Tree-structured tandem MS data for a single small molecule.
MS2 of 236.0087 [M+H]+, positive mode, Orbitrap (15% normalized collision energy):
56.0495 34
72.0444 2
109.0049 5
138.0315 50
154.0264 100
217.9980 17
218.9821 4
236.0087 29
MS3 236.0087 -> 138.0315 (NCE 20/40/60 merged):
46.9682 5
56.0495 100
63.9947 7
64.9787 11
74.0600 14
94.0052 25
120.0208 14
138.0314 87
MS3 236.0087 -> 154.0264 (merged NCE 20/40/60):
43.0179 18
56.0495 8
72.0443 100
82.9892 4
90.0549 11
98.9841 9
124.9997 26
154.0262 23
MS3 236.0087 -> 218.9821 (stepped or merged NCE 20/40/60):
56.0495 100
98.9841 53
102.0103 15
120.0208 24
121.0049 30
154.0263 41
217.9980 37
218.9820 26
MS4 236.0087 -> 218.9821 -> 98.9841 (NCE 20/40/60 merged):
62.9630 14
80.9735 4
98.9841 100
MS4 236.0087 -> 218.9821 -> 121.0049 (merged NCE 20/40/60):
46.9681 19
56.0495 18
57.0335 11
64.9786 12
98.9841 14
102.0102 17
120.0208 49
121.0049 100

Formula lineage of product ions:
C3H12NO7P2+ -(H3O4P)-> C3H9NO3P+
C3H12NO7P2+ -(H3O3P)-> C3H9NO4P+
C3H12NO7P2+ -(H3N)-> C3H9O7P2+ -(H3O4P)-> C3H6O3P+
Elemental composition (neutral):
C3H11NO7P2
Which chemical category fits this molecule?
Bisphosphonates
Structure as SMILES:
NCCC(O)(P(=O)(O)O)P(=O)(O)O
Proposed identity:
Pamidronic acid
